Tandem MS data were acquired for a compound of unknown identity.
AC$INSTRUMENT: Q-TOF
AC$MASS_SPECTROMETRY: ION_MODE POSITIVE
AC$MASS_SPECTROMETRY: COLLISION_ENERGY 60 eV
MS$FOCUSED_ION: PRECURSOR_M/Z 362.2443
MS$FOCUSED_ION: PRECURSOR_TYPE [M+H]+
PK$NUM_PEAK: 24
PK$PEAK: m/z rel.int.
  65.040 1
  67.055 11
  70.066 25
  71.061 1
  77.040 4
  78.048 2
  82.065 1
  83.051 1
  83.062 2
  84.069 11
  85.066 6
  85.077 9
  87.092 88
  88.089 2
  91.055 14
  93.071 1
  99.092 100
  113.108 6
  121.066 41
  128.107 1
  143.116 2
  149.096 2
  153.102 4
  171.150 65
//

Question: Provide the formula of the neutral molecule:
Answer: C20H31N3O3
Question: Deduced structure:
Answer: COc1cccc(CC(C)NC(=O)N2CCN(C3CCOCC3)CC2)c1
